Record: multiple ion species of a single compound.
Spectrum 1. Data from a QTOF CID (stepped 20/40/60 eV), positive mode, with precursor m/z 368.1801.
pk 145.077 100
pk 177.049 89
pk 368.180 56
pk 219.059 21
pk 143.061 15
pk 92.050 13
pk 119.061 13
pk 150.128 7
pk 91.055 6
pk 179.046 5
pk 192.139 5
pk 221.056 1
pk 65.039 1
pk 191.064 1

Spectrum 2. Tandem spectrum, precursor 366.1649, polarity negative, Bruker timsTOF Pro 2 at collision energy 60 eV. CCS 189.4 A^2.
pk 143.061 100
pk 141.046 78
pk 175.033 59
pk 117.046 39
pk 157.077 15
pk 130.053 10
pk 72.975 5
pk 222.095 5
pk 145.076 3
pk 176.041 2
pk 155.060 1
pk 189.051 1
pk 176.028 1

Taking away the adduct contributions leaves 367.1728 from 368.1801 as [M+H]+; 367.1722 from 366.1649 as [M-H]-.
Formula	C21H25N3OS
Fragments	from the [M+H]+ precursor, 219.059 C11H11N2OS+, 177.049 C9H9N2S+, 145.077 C9H9N2+, 143.061 C9H7N2+, 92.050 C6H6N+
Smiles	CC(CCc1ccccc1)NC(=O)CSC(C)c1nc2ccccc2[nH]1
